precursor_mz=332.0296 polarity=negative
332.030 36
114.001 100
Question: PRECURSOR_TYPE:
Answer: [M-H]-
Question: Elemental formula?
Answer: C13H11N5O2S2
Question: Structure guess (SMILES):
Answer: Nc1nnc(SCc2csc(-c3ccc4c(c3)OCO4)n2)[nH]1
Question: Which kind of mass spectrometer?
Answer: Bruker timsTOF Pro 2
Question: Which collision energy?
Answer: stepped 20/40/60 eV
Question: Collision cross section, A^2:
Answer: 182.8
